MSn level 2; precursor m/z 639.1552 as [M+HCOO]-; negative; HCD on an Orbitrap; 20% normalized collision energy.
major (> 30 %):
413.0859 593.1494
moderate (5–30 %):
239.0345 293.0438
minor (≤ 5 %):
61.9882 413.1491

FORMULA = C27H30O15
FRAGMENTS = 593.1494 C27H29O15-; 413.0859 C21H17O9-; 293.0438 C17H9O5-; 239.0345 C14H7O4-
NP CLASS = Shikimates and Phenylpropanoids / Flavonoids
NAME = Vicenin 2
SMILES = O=c1cc(-c2ccc(O)cc2)oc2c(C3OC(CO)C(O)C(O)C3O)c(O)c(C3OC(CO)C(O)C(O)C3O)c(O)c12
REPORTED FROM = Passiflora incarnata, Citrus reticulata and others
